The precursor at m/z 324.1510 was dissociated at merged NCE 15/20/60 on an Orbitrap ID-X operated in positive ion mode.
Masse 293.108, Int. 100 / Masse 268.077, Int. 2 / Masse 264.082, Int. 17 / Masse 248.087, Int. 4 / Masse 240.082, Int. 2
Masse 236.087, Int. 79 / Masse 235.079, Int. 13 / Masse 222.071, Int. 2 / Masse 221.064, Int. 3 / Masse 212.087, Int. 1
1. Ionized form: [M+H]+
2. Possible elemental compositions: C11H20ClF2N7 (+0.1 ppm), C19H18FN3O (+1.0 ppm), C21H22ClN (-1.1 ppm), C16H19F2N3O2 (-2.5 ppm); 18 CHNOPSFCl formulas within 5 ppm
3. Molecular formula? C19H18FN3O
4. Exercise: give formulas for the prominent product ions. 293.108 C18H14FN2O+; 264.082 C17H11FNO+; 236.087 C16H11FN+
5. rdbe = 12
6. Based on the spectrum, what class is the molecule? Organoheterocyclic compounds > Indoles and derivatives > Indoles
7. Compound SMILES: CNCc1ccc(-c2[nH]c3cc(F)cc4c3c2CCNC4=O)cc1
8. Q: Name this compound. Rucaparib
